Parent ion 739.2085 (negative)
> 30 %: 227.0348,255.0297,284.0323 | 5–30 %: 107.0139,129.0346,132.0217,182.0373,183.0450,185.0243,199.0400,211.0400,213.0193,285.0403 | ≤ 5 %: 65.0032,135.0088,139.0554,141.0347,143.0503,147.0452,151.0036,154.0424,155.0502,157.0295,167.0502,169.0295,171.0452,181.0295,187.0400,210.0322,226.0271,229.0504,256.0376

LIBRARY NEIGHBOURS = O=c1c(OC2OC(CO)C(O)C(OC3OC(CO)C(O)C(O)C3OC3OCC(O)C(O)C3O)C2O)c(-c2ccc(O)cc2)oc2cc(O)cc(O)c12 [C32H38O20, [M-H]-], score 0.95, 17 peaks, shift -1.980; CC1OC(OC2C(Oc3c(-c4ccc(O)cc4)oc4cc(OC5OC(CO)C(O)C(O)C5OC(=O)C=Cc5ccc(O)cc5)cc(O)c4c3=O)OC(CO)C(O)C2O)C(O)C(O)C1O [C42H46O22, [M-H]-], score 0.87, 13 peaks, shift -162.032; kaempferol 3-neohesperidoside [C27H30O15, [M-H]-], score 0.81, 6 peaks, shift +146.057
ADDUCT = [M-H]-
FORMULA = C33H40O19
FRAGMENTS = 285.0403 C15H9O6-; 284.0323 C15H8O6-; 255.0297 C14H7O5-
DIAGNOSTIC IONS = 151.0036 = flavonoid A-ring RDA ion (1,3A-)
RDBE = 14
NP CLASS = Shikimates and Phenylpropanoids; Flavonoids
SMILES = CC1OC(OCC2OC(Oc3c(-c4ccc(O)cc4)oc4cc(O)cc(O)c4c3=O)C(OC3OC(C)C(O)C(O)C3O)C(O)C2O)C(O)C(O)C1O
NAME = Clitorin
INSTRUMENT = Orbitrap ID-X, MSn scans merged into one pseudo-MS2
COLLISION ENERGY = stepped or merged NCE 20/40/45/60
